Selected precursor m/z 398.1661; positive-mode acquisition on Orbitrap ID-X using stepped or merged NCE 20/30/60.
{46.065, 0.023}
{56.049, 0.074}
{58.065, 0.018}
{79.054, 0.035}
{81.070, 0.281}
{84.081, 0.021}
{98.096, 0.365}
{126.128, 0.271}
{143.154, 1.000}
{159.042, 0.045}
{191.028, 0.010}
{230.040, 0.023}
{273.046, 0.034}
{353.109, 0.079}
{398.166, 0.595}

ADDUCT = [M+H]+
CANDIDATE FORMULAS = C17H21F6N3O (-0.1 ppm), C28H19N3 (+2.3 ppm), C18H17F2N9 (+3.3 ppm); 54 CHNOPSFCl formulas within 5 ppm
FORMULA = C17H21F6N3O
NEUTRAL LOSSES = C2H7N (dimethylamine or ethylamine) to 353.109
SMILES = CN(C)C1CCCCC1NC(=O)Nc1cc(C(F)(F)F)cc(C(F)(F)F)c1
